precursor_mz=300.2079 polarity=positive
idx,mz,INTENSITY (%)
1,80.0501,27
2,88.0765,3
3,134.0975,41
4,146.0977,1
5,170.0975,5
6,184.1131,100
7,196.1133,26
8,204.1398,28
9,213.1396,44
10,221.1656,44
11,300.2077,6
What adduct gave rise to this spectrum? [M+H]+. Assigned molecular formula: C18H25N3O. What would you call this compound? [2-(3-methylphenyl)-2-(morpholin-4-yl)ethyl][(1H-pyrrol-3-yl)methyl]amine. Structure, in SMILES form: Cc1cccc(C(CNCc2cc[nH]c2)N2CCOCC2)c1. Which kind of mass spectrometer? Bruker timsTOF Pro 2. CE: 20 eV. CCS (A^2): 171.4.
